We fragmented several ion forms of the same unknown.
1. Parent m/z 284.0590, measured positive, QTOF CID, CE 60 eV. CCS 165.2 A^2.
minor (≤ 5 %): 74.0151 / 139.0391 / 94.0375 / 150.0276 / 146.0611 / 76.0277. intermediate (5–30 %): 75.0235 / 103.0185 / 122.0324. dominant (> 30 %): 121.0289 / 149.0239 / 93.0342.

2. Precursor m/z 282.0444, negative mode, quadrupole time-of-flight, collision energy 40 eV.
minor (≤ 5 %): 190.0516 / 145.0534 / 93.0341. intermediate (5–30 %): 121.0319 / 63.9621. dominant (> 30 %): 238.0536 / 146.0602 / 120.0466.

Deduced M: 283.0517 from 284.0590 as [M+H]+, 283.0517 from 282.0444 as [M-H]-.
Q: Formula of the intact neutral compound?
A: C12H13NO5S
Q: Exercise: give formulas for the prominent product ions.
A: from the [M-H]- precursor, 238.0536 C11H12NO3S-; 146.0602 C9H8NO-; 121.0319 C4H9O2S-; 120.0466 C7H6NO-; 63.9621 O2S-
Q: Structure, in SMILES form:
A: O=C(O)c1ccc(C(=O)NC2CCS(=O)(=O)C2)cc1
